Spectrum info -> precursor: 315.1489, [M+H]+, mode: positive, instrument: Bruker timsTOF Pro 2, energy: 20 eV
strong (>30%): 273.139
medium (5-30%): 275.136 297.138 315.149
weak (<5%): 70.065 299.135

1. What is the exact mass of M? 314.1413
2. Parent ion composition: C13H23N4O3S+
3. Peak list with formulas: 297.138 C13H21N4O2S+, 273.139 C11H21N4O2S+
4. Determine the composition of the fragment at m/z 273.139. C11H21N4O2S+
5. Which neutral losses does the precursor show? H2O (water) to 297.138, C2H2O (ketene) to 273.139
6. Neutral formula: C13H22N4O3S
7. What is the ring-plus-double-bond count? 5
8. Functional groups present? amide; sulfonamide; pyrrolidine; pyrazole
9. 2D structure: CCCCS(=O)(=O)N1CCC(n2ccc(NC(C)=O)n2)C1
